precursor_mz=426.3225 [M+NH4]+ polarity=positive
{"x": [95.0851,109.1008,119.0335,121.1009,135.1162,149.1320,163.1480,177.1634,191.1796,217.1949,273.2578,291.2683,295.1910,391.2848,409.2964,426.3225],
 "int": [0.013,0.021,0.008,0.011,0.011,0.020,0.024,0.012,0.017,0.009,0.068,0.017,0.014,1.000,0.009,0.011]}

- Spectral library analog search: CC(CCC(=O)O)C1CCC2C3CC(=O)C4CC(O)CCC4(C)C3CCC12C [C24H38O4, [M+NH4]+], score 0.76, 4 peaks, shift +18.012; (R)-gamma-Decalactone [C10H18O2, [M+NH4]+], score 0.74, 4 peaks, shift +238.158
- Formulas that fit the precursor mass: C21H41FO6 (-0.1 ppm), C24H40O5 (+2.7 ppm), C23H41N2O2P (-4.6 ppm); 14 CHNOPSFCl formulas within 5 ppm
- What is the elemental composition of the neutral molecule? C24H40O5
- Which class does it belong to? Prenol lipids / Diterpenoids
- SMILES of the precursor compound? C1CC2C(C)(C)C(O)CCC2(C)C(CCC(C)CCOC(=O)CCC(=O)O)C1=C
- Name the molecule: 4-((5-(6-Hydroxy-5,5,8a-trimethyl-2-methylenedecahydro-1-naphthalenyl)-3-methylpentyl)oxy)-4-oxobutanoic acid
- Which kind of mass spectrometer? Orbitrap ID-X
- CE: NCE 15
